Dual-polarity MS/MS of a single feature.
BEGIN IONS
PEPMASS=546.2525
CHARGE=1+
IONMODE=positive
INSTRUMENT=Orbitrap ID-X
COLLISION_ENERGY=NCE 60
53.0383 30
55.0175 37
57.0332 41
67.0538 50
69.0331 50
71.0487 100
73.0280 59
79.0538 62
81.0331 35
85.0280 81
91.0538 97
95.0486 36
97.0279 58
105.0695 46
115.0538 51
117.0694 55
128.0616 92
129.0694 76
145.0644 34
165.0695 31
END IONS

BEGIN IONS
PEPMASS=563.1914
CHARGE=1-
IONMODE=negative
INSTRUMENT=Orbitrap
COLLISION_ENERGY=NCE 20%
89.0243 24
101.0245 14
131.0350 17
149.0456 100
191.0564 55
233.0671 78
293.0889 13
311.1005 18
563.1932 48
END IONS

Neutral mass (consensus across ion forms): 528.2187 from 546.2525 as [M+NH4]+, 528.2220 from 563.1914 as [M+Cl]-
- Best-fit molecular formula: C25H36O12
- Key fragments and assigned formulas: from the [M+Cl]- precursor, 233.0671 C9H13O7-, 191.0564 C7H11O6-, 149.0456 C5H9O5-, 131.0350 C5H7O4-, 89.0243 C3H5O3-
- Can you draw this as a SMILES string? OCC=CC#CC#CC=CCCC(CCO)OC1OC(CO)C(O)C(O)C1OC1OCC(O)C(O)C1O
- Name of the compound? Coreoside b
